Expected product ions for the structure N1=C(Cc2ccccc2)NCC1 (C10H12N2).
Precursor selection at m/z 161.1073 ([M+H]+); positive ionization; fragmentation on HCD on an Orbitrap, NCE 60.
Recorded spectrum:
# M/Z|I(rel) (%)|ion
44.0493|28|C2H6N+
65.0382|8|
91.0538|100|C7H7+
103.0539|3|C8H7+
161.1070|6|C10H13N2+
